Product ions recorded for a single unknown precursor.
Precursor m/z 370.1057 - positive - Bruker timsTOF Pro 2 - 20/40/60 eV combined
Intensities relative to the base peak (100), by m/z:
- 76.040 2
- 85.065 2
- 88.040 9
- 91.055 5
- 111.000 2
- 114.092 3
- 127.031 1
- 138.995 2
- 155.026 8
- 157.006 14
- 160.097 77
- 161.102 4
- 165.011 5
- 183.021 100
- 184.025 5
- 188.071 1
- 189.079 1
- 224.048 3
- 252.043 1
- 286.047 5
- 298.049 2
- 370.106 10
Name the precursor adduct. [M+H]+. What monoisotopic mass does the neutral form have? 369.0979. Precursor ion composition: C17H21ClNO6+. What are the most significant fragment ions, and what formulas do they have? 183.021 C9H8ClO2+; 160.097 C7H14NO3+; 157.006 C7H6ClO2+; 155.026 C8H8ClO+; 88.040 C3H6NO2+. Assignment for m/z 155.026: C8H8ClO+. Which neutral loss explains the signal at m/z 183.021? C8H13NO4. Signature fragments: 91.055 = benzyl/tropylium. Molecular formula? C17H20ClNO6. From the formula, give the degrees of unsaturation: 8. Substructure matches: carboxylic acid; amide; benzene ring; aryl chloride. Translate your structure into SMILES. O=C(O)CN(C(=O)Cc1cc(Cl)c2c(c1)OCCO2)C1CCOCC1. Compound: 2-[2-(8-chloro-2,3-dihydro-1,4-benzodioxin-6-yl)-N-(oxan-4-yl)acetamido]acetic acid.
